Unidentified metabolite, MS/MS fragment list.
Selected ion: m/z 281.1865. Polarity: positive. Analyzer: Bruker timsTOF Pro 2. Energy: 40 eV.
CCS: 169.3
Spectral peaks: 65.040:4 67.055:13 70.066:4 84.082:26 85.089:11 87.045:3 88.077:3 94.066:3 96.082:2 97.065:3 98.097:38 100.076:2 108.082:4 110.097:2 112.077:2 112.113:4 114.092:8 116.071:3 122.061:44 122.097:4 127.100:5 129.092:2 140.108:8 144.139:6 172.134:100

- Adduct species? [M+H]+
- Molecular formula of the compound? C15H24N2O3
- Deduced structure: COCC1CN(Cc2ncc(C3CC3)o2)CC(C)(C)O1
- What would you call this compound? 4-[(5-cyclopropyl-1,3-oxazol-2-yl)methyl]-6-(methoxymethyl)-2,2-dimethylmorpholine
